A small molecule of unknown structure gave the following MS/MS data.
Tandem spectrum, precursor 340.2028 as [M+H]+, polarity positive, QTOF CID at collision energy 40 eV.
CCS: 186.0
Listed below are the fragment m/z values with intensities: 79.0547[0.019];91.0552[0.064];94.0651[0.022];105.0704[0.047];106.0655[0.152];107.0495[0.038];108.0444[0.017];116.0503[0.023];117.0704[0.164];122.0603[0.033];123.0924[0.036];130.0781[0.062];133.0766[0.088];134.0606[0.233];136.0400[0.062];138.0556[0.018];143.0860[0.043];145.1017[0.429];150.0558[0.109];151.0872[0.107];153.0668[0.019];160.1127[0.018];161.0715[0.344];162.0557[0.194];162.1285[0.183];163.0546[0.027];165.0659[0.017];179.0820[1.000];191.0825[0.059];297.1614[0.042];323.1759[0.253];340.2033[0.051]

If [M+H]+ is correct, the neutral compound is 340.2028 - 1.0073 = 339.1955 Da.
29 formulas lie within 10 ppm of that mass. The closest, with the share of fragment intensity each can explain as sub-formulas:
C17H26FN3O3 -0.9 ppm, 91%
C20H25N3O2 +2.5 ppm, 98%
C15H26ClN7 +5.0 ppm, 83%
C13H22FN9O +7.0 ppm, 59%
C17H29N3O2S -7.4 ppm, 90%
Most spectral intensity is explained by C20H25N3O2; it sits at +2.5 ppm with RDBE 10.
Subformula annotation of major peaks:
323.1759 C20H23N2O2+, loss of ammonia (H3N)
179.0820 C9H11N2O2+, loss of C11H15N
161.0715 C9H9N2O+, loss of C11H17NO
145.1017 C11H13+, loss of C9H13N3O2
134.0606 C8H8NO+, loss of C12H18N2O
Fragmentation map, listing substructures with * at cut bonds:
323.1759 *CCC(CC*)c1ocnc1C(=O)N1CCC(c2ccccc2)C1C
179.0820 *C(=O)c1ncoc1C1CCNCC1
145.1017 *CCC(c1ccccc1)C(*)C
Answer: C20H25N3O2, CC1C(c2ccccc2)CCN1C(=O)c1ncoc1C1CCNCC1
Remember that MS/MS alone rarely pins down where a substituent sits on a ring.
